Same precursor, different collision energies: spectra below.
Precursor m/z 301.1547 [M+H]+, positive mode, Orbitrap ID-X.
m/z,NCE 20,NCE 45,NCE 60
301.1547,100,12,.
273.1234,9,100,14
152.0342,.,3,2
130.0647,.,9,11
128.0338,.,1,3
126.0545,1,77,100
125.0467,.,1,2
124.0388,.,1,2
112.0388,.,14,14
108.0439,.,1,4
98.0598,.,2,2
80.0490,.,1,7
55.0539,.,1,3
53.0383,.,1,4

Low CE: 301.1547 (C17H21N2O3+) most intense. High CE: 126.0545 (C6H8NO2+) most intense.
{"formula": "C17H20N2O3", "smiles": "CCOc1cn(C)c(C(=O)Nc2ccccc2CC)cc1=O"}
